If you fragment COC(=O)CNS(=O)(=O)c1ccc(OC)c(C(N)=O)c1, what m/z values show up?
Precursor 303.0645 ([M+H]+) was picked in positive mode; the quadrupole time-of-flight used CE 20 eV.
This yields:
150.0556 44% <C8H8NO2+>, 152.0711 5% <C8H10NO2+>, 166.0504 9%, 214.0176 100% <C8H8NO4S+>, 243.0441 30% <C9H11N2O4S+>, 246.0439 4% <C9H12NO5S+>, 286.0387 16% <C11H12NO6S+>, 303.0650 9% <C11H15N2O6S+>
